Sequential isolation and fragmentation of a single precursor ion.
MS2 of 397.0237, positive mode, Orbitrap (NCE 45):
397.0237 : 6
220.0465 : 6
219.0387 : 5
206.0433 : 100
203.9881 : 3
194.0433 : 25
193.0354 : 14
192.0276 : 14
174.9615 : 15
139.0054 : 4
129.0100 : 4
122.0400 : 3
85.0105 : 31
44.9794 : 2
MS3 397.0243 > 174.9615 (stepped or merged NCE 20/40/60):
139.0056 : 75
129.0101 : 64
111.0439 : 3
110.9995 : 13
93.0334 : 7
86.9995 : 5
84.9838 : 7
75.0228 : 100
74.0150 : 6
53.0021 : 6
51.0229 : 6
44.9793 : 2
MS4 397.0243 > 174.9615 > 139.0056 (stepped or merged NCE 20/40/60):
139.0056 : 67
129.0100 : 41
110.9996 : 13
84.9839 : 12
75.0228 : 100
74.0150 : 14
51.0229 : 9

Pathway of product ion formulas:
C17H15ClFN2O2S2+ -(C11H11FN2S)-> C6H4ClO2S+
adduct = [M+H]+
formula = C17H14ClFN2O2S2
smiles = O=S(=O)(NCCc1csc(-c2ccc(F)cc2)n1)c1cccc(Cl)c1
